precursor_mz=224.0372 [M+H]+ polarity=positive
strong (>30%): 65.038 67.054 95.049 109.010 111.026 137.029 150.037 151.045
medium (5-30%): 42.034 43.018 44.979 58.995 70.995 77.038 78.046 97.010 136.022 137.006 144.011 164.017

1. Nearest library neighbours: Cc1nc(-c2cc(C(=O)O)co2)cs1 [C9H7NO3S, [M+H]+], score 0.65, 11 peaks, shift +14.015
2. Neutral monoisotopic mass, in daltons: 223.0303
3. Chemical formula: C10H9NO3S
4. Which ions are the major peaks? 150.037 C8H8NS+, 137.029 C7H7NS+, 67.054 C5H7+
5. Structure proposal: c1(C)nc(-c2cc(C(=O)O)oc2C)cs1
6. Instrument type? Orbitrap ID-X
7. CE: NCE 60%
